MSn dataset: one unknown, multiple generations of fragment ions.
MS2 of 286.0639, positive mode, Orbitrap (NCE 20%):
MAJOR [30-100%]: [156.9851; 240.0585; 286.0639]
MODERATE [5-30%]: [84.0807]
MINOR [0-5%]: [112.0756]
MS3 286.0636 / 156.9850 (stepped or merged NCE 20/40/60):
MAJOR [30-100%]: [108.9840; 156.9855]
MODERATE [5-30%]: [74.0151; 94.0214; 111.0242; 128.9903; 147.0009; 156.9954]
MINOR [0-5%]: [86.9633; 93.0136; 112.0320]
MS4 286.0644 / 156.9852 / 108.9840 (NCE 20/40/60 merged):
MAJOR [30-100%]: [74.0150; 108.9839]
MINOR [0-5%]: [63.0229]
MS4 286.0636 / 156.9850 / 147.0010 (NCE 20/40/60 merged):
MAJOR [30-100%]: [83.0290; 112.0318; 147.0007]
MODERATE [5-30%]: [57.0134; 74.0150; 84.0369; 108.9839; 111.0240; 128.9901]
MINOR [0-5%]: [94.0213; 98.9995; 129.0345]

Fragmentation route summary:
C13H14ClFNO3+, minus C6H11NO2 gives C7H3ClFO+, minus CHFO gives C6H2Cl+
adduct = [M+H]+
formula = C13H13ClFNO3
smiles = CC1(C(=O)O)CCN(C(=O)c2ccc(Cl)cc2F)C1
